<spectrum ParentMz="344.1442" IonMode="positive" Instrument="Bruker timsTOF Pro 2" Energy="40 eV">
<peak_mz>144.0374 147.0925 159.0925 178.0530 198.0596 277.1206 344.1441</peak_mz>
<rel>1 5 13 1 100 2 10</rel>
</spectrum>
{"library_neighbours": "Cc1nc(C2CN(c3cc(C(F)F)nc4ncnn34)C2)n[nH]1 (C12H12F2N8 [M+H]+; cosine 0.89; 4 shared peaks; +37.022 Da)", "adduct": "[M+H]+", "formula": "C16H15F2N7", "fragments": "198.0596 C7H6F2N5+; 159.0925 C10H11N2+; 147.0925 C9H11N2+", "name": "5-cyclopropyl-2-{1-[5-(difluoromethyl)-[1,2,4]triazolo[1,5-a]pyrimidin-7-yl]azetidin-3-yl}pyrimidine", "smiles": "FC(F)c1cc(N2CC(c3ncc(C4CC4)cn3)C2)n2ncnc2n1"}
